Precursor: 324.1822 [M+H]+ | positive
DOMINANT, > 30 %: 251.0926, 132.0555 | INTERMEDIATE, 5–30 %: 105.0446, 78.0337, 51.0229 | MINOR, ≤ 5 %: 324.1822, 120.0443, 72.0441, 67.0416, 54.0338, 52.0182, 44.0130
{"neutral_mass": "323.1746", "formula": "C18H21N5O", "precursor_ion": "C18H22N5O+", "smiles": "CCN(CC)C(=O)c1ccc(NCc2cnc3ccnn3c2)cc1", "instrument": "Orbitrap ID-X, MSn scans merged into one pseudo-MS2", "collision_energy": "stepped or merged NCE 15/20/40/60"}
